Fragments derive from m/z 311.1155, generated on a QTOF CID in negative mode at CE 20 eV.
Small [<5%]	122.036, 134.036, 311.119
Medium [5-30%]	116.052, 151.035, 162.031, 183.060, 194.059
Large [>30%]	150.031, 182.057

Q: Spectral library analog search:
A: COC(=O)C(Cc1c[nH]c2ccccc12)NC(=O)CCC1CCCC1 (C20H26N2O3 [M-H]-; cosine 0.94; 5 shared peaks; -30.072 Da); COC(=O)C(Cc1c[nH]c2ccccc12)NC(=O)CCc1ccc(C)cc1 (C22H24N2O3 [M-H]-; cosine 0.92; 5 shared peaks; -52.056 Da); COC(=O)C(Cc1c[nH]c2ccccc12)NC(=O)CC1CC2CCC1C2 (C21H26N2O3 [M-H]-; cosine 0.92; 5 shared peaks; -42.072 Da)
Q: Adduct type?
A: [M-H]-
Q: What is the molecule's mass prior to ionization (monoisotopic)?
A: 312.1222
Q: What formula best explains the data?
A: C16H16N4O3
Q: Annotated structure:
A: c1cccc2[nH]cc(CC(NC(=O)c3cc[nH]n3)C(=O)OC)c12
